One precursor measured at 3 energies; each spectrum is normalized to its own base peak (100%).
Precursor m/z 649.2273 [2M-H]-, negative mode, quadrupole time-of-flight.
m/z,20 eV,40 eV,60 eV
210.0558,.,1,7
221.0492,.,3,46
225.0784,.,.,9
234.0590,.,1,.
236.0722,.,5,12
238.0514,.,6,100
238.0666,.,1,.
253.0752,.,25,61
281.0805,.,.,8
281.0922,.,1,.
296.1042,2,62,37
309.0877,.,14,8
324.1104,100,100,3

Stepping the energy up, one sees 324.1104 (C16H14N5O3-) lose its lead to 238.0514 (C14H8NO3-).
Molecular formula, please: C16H15N5O3. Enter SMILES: COc1cccc(C(=O)Nc2cccc(-c3nnn[nH]3)c2)c1OC.
